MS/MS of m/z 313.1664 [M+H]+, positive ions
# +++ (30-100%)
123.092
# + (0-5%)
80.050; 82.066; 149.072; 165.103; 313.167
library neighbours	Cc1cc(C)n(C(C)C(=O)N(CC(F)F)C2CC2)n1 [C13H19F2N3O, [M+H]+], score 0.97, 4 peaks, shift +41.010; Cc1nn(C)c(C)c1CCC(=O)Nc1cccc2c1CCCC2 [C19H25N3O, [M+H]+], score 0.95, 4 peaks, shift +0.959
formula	C17H20N4O2
fragments	123.092 C7H11N2+
rdbe	10
groups	methoxy; benzene ring; pyrazole
smiles	COc1ccccc1-c1noc(CC(C)c2c(C)n[nH]c2C)n1
name	5-[2-(3,5-dimethyl-1H-pyrazol-4-yl)propyl]-3-(2-methoxyphenyl)-1,2,4-oxadiazole
instrument	Bruker timsTOF Pro 2
collision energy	stepped 20/40/60 eV
ccs	171.1
